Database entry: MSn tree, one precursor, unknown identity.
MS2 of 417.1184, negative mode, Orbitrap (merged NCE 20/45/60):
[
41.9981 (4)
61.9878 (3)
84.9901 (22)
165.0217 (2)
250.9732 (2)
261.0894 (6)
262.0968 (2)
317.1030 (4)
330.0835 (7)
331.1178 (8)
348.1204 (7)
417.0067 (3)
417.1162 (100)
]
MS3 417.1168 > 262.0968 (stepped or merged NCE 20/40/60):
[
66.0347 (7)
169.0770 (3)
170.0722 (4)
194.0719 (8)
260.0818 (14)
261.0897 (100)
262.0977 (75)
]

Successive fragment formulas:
C20H16F3N4O3- -(C4H4F3NO2)-> C16H12N3O-
Note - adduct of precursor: [M-H]-. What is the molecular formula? C20H17F3N4O3. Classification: Pyrimidines and pyrimidine derivatives. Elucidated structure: O=C(NCCO)c1cccc(-c2cc(Nc3ccc(OC(F)(F)F)cc3)ncn2)c1. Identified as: GNF-5.
